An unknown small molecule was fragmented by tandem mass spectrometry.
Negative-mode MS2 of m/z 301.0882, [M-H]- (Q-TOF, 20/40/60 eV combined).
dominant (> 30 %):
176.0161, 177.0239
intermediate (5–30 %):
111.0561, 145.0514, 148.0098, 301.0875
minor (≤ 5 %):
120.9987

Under [M-H]-, neutral M equals 301.0882 + 1.0073 = 302.0955 Da.
Against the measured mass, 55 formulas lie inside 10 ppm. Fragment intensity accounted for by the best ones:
C13H20ClN2O2P +1.3 ppm, 100%
C13H14N6OS +1.6 ppm, 100%
C10H12F2N6O3 +5.2 ppm, 100%
C12H18N2O5S +6.1 ppm, 100%
Explained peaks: C13H14N6OS ties C10H12F2N6O3. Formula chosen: C13H14N6OS (+1.6 ppm, RDBE 10).
Main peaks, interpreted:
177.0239 C7H5N4S-, loss of C6H8N2O
145.0514 C7H5N4-, loss of C6H8N2OS
111.0561 C5H7N2O-, loss of C8H6N4S
Pieces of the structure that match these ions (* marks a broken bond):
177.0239 *Sc1n[nH]c(-c2cccnc2)n1
145.0514 *c1n[nH]c(-c2cccnc2)n1
111.0561 *c1noc(C(C)C)n1
What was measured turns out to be CC(C)c1nc(CSc2n[nH]c(-c3cccnc3)n2)no1, i.e. C13H14N6OS.
